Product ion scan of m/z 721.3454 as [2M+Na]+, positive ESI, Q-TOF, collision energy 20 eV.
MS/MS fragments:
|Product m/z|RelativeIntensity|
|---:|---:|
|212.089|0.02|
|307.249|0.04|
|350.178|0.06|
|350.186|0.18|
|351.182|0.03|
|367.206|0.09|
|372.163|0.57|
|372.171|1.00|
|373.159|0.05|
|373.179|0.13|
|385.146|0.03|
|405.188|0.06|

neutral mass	349.1790
formula	C21H23N3O2
